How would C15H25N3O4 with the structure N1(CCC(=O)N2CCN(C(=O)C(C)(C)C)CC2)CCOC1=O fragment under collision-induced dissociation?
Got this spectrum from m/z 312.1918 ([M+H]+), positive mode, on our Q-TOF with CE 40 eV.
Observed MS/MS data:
228.135   5 <C10H18N3O3+> / 142.051   50 <C6H8NO3+> / 141.103   5 <C7H13N2O+> / 100.040   100 <C4H6NO2+> / 98.061   2 <C5H8NO+> / 88.040   2 <C3H6NO2+> / 87.092   8 <C4H11N2+>
